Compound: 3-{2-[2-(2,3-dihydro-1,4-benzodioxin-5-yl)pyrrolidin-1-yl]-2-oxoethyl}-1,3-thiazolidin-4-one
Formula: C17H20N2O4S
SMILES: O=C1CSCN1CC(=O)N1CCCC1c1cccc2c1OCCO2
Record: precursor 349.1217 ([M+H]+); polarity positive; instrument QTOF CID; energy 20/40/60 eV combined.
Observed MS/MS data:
349.122 : 42 (C17H21N2O4S+)
213.070 : 9
206.118 : 87 (C12H16NO2+)
189.092 : 100 (C12H13O2+)
174.068 : 19 (C11H10O2+)
149.060 : 17 (C9H9O2+)
145.065 : 8 (C10H9O+)
144.012 : 60 (C5H6NO2S+)
133.065 : 8 (C9H9O+)
118.042 : 8 (C8H6O+)
117.070 : 16 (C9H9+)
116.017 : 61 (C4H6NOS+)
115.055 : 10 (C9H7+)
105.070 : 6 (C8H9+)
88.022 : 72 (C3H6NS+)
70.065 : 19 (C4H8N+)
CCS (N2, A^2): 172.9
